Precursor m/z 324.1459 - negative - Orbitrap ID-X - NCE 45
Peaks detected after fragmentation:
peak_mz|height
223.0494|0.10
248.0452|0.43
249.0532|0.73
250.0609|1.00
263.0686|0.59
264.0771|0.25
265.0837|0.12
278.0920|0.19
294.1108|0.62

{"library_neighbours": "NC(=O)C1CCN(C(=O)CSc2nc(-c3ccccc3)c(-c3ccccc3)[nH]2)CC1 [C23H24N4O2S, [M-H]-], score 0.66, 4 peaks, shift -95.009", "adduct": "[M-H]-", "neutral_mass": "325.1539", "candidate_formulas": "C12H20ClN9 (+0.5 ppm), C17H19N5O2 (-2.1 ppm), C9H21ClFN9O (-3.0 ppm), C14H28FNO2S2 (-4.2 ppm); 15 CHNOPSFCl formulas within 5 ppm", "formula": "C17H19N5O2", "precursor_ion": "C17H18N5O2-", "fragments": "294.1108 C16H14N4O2-; 278.0920 C16H12N3O2-; 265.0837 C15H11N3O2-; 264.0771 C15H10N3O2-; 263.0686 C15H9N3O2-; 250.0609 C14H8N3O2-; 249.0532 C14H7N3O2-; 248.0452 C14H6N3O2-", "rdbe": "11", "class": "Isoquinoline quinones", "groups": "ketone; primary amine; aniline nitrogen; benzene ring; pyridine", "smiles": "NCCNc1ccc(NCCN)c2c1C(=O)c1ccncc1C2=O", "name": "Pixantrone"}
